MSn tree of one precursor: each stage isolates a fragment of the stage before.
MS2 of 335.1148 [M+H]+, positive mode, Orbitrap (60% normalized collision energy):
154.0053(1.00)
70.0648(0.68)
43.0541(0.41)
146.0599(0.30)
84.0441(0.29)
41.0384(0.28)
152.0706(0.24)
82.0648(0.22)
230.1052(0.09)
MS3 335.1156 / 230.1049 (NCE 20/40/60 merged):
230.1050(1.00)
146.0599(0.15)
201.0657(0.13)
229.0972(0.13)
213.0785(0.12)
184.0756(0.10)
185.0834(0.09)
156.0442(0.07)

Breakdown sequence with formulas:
C17H20ClN2O3+, minus C4H6ClO gives C13H14N2O2+
Give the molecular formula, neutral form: C17H19ClN2O3. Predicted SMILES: Cc1nc(C(C)C)oc1C(=O)N1CC(C)Oc2c(Cl)cccc21.
